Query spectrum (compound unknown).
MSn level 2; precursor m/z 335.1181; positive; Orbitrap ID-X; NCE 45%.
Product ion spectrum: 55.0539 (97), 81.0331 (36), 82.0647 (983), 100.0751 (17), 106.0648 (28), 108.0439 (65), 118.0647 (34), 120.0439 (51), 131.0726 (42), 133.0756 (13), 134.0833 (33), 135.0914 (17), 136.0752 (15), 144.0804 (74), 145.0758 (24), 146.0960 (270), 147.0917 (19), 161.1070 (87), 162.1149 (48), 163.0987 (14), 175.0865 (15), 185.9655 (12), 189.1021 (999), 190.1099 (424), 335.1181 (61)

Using [M+H]+, the arithmetic 335.1181 - 1.0073 gives 334.1108 Da for M.
Elemental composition C15H18N4O3S (+2.6 ppm, RDBE 9), picked from 42 formulas within 5 ppm.
Candidate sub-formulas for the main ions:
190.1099 C11H14N2O+, loss of C4H5N2O2S
189.1021 C11H13N2O+, loss of C4H6N2O2S
162.1149 C10H14N2+, loss of C5H5N2O3S
161.1070 C10H13N2+, loss of C5H6N2O3S
146.0960 C10H12N+, loss of C5H7N3O3S
144.0804 C10H10N+, loss of C5H9N3O3S
120.0439 C7H6NO+, loss of C8H13N3O2S
82.0647 C5H8N+, loss of C10H11N3O3S
55.0539 C4H7+, loss of C11H12N4O3S
Observed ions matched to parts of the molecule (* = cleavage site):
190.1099 *Nc1ccc(N2CCCCC2=O)cc1
189.1021 *Nc1ccc(N2CCCCC2=O)cc1
55.0539 *CCCC*
The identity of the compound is Cn1cc(S(=O)(=O)Nc2ccc(N3CCCCC3=O)cc2)cn1, formula C15H18N4O3S.
